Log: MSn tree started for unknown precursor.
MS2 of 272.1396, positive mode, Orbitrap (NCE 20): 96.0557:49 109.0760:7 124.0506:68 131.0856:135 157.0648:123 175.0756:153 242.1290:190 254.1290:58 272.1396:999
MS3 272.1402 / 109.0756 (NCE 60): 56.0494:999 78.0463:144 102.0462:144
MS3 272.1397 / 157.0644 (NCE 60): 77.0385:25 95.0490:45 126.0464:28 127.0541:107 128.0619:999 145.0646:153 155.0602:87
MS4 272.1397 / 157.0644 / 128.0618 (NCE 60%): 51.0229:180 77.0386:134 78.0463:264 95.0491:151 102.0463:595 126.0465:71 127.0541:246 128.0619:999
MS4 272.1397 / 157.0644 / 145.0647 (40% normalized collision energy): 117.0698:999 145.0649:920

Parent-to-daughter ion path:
C15H18N3O2+, minus C4H9N3O gives C11H9O+, minus CHO gives C10H8+
C15H18N3O2+, minus C4H9N3O gives C11H9O+, minus C gives C10H9O+
Precursor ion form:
[M+H]+
Identify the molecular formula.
C15H17N3O2
Top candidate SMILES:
Cn1cc(NC(=O)c2cccc(C3CCOC3)c2)cn1
